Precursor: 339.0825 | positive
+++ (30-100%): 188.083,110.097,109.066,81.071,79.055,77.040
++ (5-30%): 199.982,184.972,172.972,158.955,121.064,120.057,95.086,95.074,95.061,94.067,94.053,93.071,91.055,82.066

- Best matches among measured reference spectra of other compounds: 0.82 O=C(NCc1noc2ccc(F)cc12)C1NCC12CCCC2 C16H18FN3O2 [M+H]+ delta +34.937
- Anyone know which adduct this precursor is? [M+H]+
- Formula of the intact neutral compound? C14H19BrN4O
- Ion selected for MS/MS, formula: C14H20BrN4O+
- Major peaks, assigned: 188.083 C10H10N3O+, 110.097 C7H12N+, 81.071 C6H9+, 79.055 C6H7+, 77.040 C6H5+
- double_bond_equivalents: 7
- Functional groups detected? amide, secondary amine, pyrazole, aryl bromide
- Compound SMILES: O=C(C1NCC12CCCC2)N1CCn2ncc(Br)c2C1
- Instrument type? Bruker timsTOF Pro 2
- CE: 60 eV
- Collision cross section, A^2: 168.4
